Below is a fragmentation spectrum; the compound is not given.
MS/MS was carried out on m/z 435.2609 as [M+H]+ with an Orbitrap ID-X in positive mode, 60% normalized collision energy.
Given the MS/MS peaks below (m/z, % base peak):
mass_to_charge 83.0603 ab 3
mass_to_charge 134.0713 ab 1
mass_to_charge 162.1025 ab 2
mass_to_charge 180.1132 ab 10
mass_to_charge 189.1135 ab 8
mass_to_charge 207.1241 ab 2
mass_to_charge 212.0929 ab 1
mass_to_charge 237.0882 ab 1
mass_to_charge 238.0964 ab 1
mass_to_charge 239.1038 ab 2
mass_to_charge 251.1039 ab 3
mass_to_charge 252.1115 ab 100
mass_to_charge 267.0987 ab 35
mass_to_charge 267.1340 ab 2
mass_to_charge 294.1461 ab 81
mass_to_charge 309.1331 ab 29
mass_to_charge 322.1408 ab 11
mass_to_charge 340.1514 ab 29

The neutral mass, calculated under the [M+H]+ assumption, is 435.2609 - 1.0073 = 434.2536 Da.
Neutral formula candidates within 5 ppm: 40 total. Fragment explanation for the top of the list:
C22H40ClFN2OS +0.5 ppm, 83%
C23H30N8O -1.5 ppm, 91%
C22H34N4O5 +1.6 ppm, 79%
C25H33F3N2O -2.0 ppm, 83%
C21H39ClN2O5 -2.6 ppm, 83%
C25H33F3N2O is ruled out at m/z 189.1135, a fragment that C23H30N8O explains as C10H13N4+.
Preferred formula C23H30N8O -- -1.5 ppm, RDBE 13, strongest fragment support.
Fragment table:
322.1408 C16H16N7O+, loss of C7H15N
309.1331 C15H15N7O+, loss of C8H16N
294.1461 C15H16N7+, loss of C8H15NO
189.1135 C10H13N4+, loss of C13H18N4O
Fragment-to-structure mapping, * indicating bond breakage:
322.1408 *C(=O)c1cc2cnc(Nc3ccc(N4CCNCC4)cn3)nc2n1*
294.1461 *c1cc2cnc(Nc3ccc(N4CCNCC4)cn3)nc2n1*
Which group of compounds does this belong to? Diazinanes / Piperazines
The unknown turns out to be Ribociclib; its formula is C23H30N8O and its SMILES is CN(C)C(=O)c1cc2cnc(Nc3ccc(N4CCNCC4)cn3)nc2n1C1CCCC1.
